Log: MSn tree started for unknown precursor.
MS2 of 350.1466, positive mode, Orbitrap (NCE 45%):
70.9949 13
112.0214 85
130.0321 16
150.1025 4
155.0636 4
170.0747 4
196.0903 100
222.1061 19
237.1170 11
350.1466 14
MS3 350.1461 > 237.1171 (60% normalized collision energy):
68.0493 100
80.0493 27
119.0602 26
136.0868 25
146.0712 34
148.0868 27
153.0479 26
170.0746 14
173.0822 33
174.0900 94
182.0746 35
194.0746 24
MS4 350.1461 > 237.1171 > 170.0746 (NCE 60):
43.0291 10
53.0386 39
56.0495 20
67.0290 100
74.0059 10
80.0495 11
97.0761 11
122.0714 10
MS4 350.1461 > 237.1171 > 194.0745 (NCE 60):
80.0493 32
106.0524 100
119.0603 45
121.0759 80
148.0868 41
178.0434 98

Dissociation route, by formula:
C16H24N5S2+ -(C5H7NS)-> C11H17N4S+ -(C4H5N)-> C7H12N3S+
C16H24N5S2+ -(C5H7NS)-> C11H17N4S+ -(C2H5N)-> C9H12N3S+
{"adduct": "[M+H]+", "formula": "C16H23N5S2", "smiles": "CCc1cc(N2CCN(Cc3csc(C)n3)CC2)nc(SC)n1", "name": "4-ethyl-6-{4-[(2-methyl-1,3-thiazol-4-yl)methyl]piperazin-1-yl}-2-(methylsulfanyl)pyrimidine"}
